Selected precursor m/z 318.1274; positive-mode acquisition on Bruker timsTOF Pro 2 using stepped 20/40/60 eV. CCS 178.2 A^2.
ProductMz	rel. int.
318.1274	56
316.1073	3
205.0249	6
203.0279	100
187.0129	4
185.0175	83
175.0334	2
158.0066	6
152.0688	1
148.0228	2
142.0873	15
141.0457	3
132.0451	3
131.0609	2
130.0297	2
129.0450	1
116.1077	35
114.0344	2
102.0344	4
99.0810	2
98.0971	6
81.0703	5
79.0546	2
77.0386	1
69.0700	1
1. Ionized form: [M+H]+
2. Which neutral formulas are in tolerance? C16H19N3O2S (+1.0 ppm), C11H20ClN7S (+3.7 ppm), C8H15F4N7O2 (-7.0 ppm), C14H18F3N3S (+8.7 ppm); 48 CHNOPSFCl formulas within 10 ppm
3. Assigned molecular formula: C16H19N3O2S
4. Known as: 4-(hydroxymethyl)-N-(3-phenyl-1,2-thiazol-4-yl)piperidine-1-carboxamide
5. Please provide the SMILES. O=C(Nc1csnc1-c1ccccc1)N1CCC(CO)CC1
